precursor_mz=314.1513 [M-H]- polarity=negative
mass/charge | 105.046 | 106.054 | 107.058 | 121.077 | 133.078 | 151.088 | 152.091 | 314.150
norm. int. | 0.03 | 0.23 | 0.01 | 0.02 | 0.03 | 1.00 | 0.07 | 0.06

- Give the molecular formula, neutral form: C17H21N3O3
- Formula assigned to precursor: C17H20N3O3-
- Main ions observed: 151.088 C8H11N2O-; 133.078 C8H9N2-; 106.054 C6H6N2-
- Identify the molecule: (2R,3R)-N-{[3-(hydroxymethyl)phenyl]methyl}-2-(1H-pyrazol-4-yl)oxane-3-carboxamide
- SMILES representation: O=C(NCc1cccc(CO)c1)C1CCCOC1c1cn[nH]c1
- MS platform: Bruker timsTOF Pro 2
- CE: 20/40/60 eV combined
- CCS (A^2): 172.6
